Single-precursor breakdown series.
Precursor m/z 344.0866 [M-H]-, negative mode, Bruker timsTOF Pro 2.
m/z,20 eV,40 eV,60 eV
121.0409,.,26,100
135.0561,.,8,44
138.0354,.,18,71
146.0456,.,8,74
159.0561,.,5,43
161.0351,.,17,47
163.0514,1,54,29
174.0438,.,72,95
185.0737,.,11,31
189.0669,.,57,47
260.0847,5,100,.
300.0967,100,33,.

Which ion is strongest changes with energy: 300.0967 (C13H13F3N3O2-) at the low end, 121.0409 (C6H5N2O-) at the high end.
Assign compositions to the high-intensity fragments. 300.0967 C13H13F3N3O2-, 189.0669 C10H9N2O2-, 185.0737 C8H10FN2O2-, 174.0438 C9H6N2O2-, 163.0514 C8H7N2O2-, 161.0351 C8H5N2O2-, 159.0561 C9H7N2O-, 135.0561 C7H7N2O-. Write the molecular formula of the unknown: C14H14F3N3O4. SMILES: O=C(O)c1ccc(C(=O)NC2CCCN(CC(F)(F)F)C2=O)nc1.
